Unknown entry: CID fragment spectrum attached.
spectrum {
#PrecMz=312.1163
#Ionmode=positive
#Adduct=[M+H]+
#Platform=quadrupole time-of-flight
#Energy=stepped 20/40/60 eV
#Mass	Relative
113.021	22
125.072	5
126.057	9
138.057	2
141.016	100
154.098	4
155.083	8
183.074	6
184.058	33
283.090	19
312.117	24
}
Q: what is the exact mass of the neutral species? 311.1081
Top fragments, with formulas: 283.090 C13H13F2N2O3+; 184.058 C9H8F2NO+; 183.074 C9H9F2N2+; 141.016 C7H3F2O+; 113.021 C6H3F2+
Assignment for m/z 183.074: C9H9F2N2+
Name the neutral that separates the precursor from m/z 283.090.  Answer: CH3N
Elemental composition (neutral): C14H15F2N3O3
Deduced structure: O=C1CC(C(=O)NCCNC(=O)c2ccc(F)cc2F)CN1
